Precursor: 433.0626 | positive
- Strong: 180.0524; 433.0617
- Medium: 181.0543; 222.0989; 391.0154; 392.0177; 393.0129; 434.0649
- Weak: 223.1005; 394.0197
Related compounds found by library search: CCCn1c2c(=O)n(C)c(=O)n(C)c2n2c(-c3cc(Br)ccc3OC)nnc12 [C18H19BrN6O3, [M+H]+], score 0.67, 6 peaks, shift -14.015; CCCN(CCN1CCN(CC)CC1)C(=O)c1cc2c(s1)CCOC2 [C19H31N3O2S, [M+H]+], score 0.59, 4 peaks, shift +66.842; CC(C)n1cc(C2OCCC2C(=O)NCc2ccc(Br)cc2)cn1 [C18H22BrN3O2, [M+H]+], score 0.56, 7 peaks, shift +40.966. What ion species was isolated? [M+H]+. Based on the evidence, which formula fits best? C17H17BrN6O3. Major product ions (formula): 391.0154 C14H12BrN6O3+. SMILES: [nH]1c(=O)c2c(n(C)c1=O)n1c(-c3cc(Br)ccc3OC)nnc1n2C(C)C. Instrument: Bruker timsTOF Pro 2. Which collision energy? 20 eV. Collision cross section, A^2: 190.1.
